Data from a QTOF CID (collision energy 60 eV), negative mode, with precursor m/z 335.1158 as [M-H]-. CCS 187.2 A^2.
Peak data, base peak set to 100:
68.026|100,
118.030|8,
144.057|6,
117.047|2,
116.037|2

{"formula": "C18H16N4O3", "groups": "ester; amide; benzene ring", "name": "ethyl 4-[3-(1H-1,2,4-triazol-1-yl)benzamido]benzoate", "smiles": "CCOC(=O)c1ccc(NC(=O)c2cccc(-n3cncn3)c2)cc1"}
